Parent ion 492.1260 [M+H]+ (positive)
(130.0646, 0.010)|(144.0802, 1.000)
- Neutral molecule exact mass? 491.1185
- Which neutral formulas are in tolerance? C22H25N3O6S2 (+0.5 ppm), C14H26F5N3O6S2 (+0.8 ppm), C19H26FN3O7S2 (-1.8 ppm); 197 CHNOPSFCl formulas within 5 ppm
- What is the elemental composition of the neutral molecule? C22H25N3O6S2
- Key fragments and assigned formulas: 144.0802 C10H10N+
- Can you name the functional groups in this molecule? lactam, methoxy, sulfonamide, benzene ring, indole
- Which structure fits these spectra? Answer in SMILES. COc1ccc(N2C(=O)C(C)(C)CS2(=O)=O)cc1S(=O)(=O)NCCc1c[nH]c2ccccc12
- Which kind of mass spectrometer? Orbitrap ID-X
- CE: NCE 30
